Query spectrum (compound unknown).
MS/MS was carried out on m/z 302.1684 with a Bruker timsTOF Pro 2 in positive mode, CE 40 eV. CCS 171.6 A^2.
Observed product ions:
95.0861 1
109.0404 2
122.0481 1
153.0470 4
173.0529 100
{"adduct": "[M+H]+", "formula": "C14H21F2N3O2", "rdbe": "5", "smiles": "Cc1nn(CC(F)F)cc1C(=O)NCC1CCC(C)(C)O1"}
